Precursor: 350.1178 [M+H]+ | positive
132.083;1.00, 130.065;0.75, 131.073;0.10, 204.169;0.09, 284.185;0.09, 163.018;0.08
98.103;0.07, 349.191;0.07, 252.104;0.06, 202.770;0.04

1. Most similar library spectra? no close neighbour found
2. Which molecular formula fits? C16H19N3O4S
3. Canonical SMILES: c1(CNC(=O)c2ccc(CNS(C)(=O)=O)o2)ccc2c(c1)CNC2
4. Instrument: Bruker timsTOF Pro 2
5. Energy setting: 40 eV
6. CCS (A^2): 197.2
